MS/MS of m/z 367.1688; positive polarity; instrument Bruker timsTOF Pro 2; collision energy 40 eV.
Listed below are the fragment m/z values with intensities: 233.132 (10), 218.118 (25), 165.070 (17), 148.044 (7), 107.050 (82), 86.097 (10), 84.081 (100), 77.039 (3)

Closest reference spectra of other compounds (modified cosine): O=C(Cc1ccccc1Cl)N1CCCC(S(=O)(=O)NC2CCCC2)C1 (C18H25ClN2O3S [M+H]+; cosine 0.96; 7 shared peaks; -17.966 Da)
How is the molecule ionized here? [M+H]+
Top-ranked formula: C18H26N2O4S
Composition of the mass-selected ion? C18H27N2O4S+
Peak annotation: 218.118 C13H16NO2+, 148.044 C5H10NO2S+, 107.050 C7H7O+, 86.097 C5H12N+, 84.081 C5H10N+
Lost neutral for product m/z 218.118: C5H11NO2S
Hallmark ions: 107.050 = hydroxybenzyl, 84.081 = tetrahydropyridinium (piperidine type), 77.039 = phenyl
Can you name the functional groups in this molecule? amide, phenol, sulfonamide, benzene ring, piperidine
Output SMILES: O=C(Cc1ccc(O)cc1)N1CCCC(S(=O)(=O)NC2CCCC2)C1
